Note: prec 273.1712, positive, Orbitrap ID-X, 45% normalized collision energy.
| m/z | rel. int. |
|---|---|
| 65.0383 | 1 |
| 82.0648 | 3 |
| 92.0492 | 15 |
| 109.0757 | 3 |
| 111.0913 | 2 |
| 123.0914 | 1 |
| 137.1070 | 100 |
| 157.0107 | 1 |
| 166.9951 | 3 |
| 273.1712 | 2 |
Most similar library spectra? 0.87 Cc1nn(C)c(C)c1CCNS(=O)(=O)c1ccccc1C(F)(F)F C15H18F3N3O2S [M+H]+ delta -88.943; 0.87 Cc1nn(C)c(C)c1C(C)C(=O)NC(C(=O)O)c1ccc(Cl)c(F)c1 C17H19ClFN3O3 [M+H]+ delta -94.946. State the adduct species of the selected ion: [M+H]+. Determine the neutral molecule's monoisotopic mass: 272.1637. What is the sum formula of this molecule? C15H20N4O. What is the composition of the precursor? C15H21N4O+. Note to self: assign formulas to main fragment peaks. 137.1070 C8H13N2+; 109.0757 C6H9N2+; 92.0492 C6H6N+. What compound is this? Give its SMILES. Cc1nn(C)c(C)c1C(C)C(=O)NCc1cccnc1.
